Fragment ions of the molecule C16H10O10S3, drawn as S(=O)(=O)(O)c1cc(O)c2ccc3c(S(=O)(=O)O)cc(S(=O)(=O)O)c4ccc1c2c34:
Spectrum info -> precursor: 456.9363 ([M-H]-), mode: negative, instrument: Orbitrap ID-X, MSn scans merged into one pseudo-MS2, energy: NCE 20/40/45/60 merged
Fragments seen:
# TALL, >30%
456.9348 233.0600 297.0214 189.0707
# MEDIUM, 5-30%
376.9783 232.0521 79.9571 146.9609
